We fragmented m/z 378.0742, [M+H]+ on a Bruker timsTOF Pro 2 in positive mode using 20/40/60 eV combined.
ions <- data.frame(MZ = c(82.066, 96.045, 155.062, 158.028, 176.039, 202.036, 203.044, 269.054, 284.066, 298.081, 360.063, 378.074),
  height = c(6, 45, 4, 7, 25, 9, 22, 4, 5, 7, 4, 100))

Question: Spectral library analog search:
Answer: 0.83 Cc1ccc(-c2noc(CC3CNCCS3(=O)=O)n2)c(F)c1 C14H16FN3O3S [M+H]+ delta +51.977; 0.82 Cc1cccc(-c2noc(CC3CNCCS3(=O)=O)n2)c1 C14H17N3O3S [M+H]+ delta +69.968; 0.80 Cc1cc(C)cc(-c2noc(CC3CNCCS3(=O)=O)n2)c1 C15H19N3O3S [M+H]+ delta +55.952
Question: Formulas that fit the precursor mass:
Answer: C10H14ClFN9O2P (-3.0 ppm), C14H14F3N3O4S (+3.2 ppm), C12H25ClNO4PS2 (+4.8 ppm), C11H16Cl2F3N5O2 (+9.6 ppm); 153 CHNOPSFCl formulas within 10 ppm
Question: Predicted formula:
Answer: C14H14F3N3O4S
Question: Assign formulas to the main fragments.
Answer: 360.063 C14H13F3N3O3S+; 298.081 C13H11F3N3O2+; 269.054 C12H8F3N2O2+; 82.066 C5H8N+
Question: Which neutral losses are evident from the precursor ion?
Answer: H2O (water) to 360.063
Question: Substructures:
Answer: sulfone; secondary amine; benzene ring; trifluoromethyl
Question: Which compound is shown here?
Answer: 2-({3-[2-(trifluoromethoxy)phenyl]-1,2,4-oxadiazol-5-yl}methyl)-1lambda6-thiomorpholine-1,1-dione
Question: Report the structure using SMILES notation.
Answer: O=S1(=O)CCNCC1Cc1nc(-c2ccccc2OC(F)(F)F)no1
